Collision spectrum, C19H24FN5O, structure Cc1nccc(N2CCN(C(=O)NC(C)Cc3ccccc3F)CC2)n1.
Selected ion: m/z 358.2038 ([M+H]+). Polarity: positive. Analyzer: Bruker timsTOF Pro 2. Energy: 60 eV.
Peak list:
Strong (> 30 %): 95.061 [C5H7N2+] 136.087 [C7H10N3+] 179.130. Medium (5–30 %): 93.045 [C5H5N2+] 94.053 108.069 109.045 [C7H6F+] 109.076 [C6H9N2+] 110.072 122.072 [C6H8N3+] 123.079 150.103 [C8H12N3+].
Collision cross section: 185.6
